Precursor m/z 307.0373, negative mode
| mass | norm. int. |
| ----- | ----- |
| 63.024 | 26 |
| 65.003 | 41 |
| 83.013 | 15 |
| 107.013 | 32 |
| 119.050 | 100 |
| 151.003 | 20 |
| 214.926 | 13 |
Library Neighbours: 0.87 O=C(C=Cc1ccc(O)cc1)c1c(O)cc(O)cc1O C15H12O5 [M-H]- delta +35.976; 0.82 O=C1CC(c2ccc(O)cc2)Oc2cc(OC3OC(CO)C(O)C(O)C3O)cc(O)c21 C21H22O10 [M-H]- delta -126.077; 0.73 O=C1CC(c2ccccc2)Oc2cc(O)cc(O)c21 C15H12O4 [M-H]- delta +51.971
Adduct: [M+Cl]-
Neutral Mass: 272.0685
Formula: C15H12O5
Class: Flavans
Np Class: Shikimates and Phenylpropanoids > Flavonoids > Flavanones
Name: naringenin
Smiles: O=C1CC(c2ccc(O)cc2)Oc2cc(O)cc(O)c21
Reported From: Solanum lycopersicum, Prunus persica, Prunus avium, Helichrysum arenarium and others
Instrument: Orbitrap ID-X
Collision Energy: NCE 60%
